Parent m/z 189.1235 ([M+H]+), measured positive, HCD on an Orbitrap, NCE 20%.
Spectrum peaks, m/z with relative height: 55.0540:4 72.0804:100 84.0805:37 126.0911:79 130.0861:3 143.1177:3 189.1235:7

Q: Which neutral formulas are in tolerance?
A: C8H16N2O3 (+0.7 ppm)
Q: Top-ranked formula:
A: C8H16N2O3
Q: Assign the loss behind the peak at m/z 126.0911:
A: CH5NO2
Q: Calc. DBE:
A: 2
